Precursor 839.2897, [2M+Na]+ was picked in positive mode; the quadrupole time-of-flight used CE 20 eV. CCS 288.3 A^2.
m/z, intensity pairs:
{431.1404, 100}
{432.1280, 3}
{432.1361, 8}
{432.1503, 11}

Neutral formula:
C23H24N2O3S
